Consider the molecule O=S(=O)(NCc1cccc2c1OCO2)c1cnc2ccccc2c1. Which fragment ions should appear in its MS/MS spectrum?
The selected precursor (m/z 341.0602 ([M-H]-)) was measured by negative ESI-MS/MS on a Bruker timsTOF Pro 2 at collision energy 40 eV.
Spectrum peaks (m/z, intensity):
64.971: 6%, 91.019: 60%, 93.035: 18%, 121.030: 48%, 128.051: 100%, 130.067: 20%, 143.061: 11%, 144.045: 5%, 147.014: 13%, 147.021: 3%, 158.007: 8%, 175.009: 21%, 175.014: 4%, 192.013: 17%, 207.023: 6%, 341.059: 4%
Ion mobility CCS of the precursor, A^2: 177.5
